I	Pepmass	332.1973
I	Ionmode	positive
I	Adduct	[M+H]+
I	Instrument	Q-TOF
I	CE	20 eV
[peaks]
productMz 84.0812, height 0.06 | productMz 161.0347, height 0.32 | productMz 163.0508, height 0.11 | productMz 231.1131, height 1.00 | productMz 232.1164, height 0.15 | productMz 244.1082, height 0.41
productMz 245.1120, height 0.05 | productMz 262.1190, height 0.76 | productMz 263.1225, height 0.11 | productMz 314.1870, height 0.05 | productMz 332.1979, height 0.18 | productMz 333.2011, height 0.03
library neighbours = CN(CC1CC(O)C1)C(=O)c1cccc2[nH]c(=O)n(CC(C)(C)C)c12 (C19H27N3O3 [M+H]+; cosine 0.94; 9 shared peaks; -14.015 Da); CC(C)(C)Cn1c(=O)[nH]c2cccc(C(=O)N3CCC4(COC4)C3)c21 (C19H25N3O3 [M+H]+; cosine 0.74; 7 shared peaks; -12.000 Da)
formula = C18H25N3O3
precursor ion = C18H26N3O3+
fragments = 262.1190 C13H16N3O3+; 244.1082 C13H14N3O2+; 231.1131 C13H15N2O2+; 163.0508 C8H7N2O2+; 161.0347 C8H5N2O2+
smiles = CC(C)(C)Cn1c(=O)[nH]c2cccc(C(=O)NCC3CC(O)C3)c21
